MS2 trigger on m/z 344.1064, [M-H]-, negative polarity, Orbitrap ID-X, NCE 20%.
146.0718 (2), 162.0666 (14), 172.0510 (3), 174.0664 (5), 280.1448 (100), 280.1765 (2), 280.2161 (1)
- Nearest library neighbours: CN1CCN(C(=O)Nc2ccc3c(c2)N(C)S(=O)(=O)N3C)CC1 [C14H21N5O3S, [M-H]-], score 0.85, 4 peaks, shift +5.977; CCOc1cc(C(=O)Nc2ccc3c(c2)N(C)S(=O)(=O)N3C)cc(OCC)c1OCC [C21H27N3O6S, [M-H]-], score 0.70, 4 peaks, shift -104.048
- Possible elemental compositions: C10H13F6N7 (0.0 ppm), C12H20ClN7OS (-0.5 ppm), C17H19N3O3S (-3.0 ppm); 37 CHNOPSFCl formulas within 5 ppm
- So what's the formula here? C17H19N3O3S
- Determine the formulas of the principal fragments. 280.1448 C17H18N3O-; 174.0664 C9H8N3O-
- List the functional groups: amide, aniline nitrogen, sulfonamide, benzene ring
- Canonical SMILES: c1(C(C)C(=O)Nc2ccc3c(c2)N(C)S(=O)(=O)N3C)ccccc1
